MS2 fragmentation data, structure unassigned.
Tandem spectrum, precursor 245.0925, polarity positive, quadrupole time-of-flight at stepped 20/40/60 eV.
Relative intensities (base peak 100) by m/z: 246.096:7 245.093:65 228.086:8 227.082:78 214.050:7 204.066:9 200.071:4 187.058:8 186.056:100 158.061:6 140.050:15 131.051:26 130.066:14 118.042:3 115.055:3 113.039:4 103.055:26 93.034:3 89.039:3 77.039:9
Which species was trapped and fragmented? [M+H]+. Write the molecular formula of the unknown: C13H12N2O3. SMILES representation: c1ccc(Oc2ccnc(C(=O)NC)c2)cc1O.
